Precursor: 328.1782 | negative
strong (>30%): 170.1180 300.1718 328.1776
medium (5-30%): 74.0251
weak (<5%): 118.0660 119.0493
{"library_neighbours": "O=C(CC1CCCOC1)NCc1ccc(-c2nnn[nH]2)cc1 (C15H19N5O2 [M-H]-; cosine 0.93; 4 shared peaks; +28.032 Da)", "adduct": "[M-H]-", "neutral_mass": "329.1852", "formula": "C17H23N5O2", "fragments": "170.1180 C9H16NO2-, 119.0493 C8H7O-, 74.0251 C2H4NO2-", "rdbe": "9", "smiles": "CC1CCCCC1OCC(=O)NCc1ccc(-c2nnn[nH]2)cc1", "instrument": "Bruker timsTOF Pro 2", "collision_energy": "20/40/60 eV combined", "ccs": "186.4"}
